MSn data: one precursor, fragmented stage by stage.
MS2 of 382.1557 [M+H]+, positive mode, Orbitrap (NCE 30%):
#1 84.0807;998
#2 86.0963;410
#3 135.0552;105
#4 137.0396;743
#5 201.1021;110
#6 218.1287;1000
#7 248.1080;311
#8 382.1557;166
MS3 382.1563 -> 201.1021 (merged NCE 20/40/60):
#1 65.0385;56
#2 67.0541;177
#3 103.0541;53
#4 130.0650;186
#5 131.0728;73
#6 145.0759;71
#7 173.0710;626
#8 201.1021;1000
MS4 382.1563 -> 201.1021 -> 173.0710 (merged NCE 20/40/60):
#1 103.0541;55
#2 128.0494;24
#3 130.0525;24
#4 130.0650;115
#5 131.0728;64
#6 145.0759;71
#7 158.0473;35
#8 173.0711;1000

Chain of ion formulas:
C21H21FN3O3+ -(C9H8FNO2)-> C12H13N2O+ -(C2H4)-> C10H9N2O+
Q: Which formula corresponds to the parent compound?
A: C21H20FN3O3
Q: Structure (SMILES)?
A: O=C(C1Cc2cc(F)ccc2O1)N1CCC(n2c(=O)[nH]c3ccccc32)CC1
